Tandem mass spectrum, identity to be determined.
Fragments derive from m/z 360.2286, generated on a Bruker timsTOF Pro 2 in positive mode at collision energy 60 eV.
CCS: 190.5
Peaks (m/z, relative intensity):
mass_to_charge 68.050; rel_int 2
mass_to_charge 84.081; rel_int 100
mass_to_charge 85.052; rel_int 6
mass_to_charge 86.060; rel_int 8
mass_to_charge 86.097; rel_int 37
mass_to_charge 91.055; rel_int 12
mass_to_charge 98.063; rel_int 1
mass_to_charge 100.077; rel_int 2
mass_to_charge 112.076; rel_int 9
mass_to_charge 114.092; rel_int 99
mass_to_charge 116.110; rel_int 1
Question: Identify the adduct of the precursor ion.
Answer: [M+H]+
Question: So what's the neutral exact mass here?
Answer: 359.2209
Question: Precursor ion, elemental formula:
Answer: C20H30N3O3+
Question: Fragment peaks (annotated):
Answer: 114.092 C6H12NO+; 112.076 C6H10NO+; 91.055 C7H7+; 86.097 C5H12N+; 84.081 C5H10N+
Question: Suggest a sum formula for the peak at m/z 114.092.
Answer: C6H12NO+
Question: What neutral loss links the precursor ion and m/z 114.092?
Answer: C14H18N2O2
Question: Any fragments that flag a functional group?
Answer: 91.055 = benzyl/tropylium, 84.081 = tetrahydropyridinium (piperidine type)
Question: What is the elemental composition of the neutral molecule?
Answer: C20H29N3O3
Question: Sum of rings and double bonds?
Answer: 8
Question: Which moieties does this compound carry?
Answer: amide; tertiary amine; benzene ring; piperidine; morpholine
Question: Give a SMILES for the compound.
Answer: CCN1CCOC(C(=O)N2CCC(C(=O)NCc3ccccc3)CC2)C1
Question: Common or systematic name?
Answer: N-benzyl-1-(4-ethylmorpholine-2-carbonyl)piperidine-4-carboxamide
